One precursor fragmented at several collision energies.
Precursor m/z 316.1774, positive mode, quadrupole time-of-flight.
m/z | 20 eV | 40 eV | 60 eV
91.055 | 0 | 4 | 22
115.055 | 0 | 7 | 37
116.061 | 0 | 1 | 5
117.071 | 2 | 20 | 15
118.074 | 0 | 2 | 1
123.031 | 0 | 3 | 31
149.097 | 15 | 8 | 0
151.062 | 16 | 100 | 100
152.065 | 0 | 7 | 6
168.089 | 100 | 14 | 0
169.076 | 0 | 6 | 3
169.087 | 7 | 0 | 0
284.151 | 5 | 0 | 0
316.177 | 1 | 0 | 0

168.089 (C6H10N5O+) is most intense at low collision energy but is overtaken by 151.062 (C6H7N4O+) at high collision energy.
Q: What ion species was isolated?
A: [M+H]+
Q: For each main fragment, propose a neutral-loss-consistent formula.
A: 168.089 C6H10N5O+, 151.062 C6H7N4O+, 149.097 C10H13O+, 123.031 C4H3N4O+, 117.071 C9H9+, 115.055 C9H7+
Q: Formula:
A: C16H21N5O2
Q: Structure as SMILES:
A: COCC(C)(NC(=O)c1nc2n(n1)CCCN2)c1ccccc1
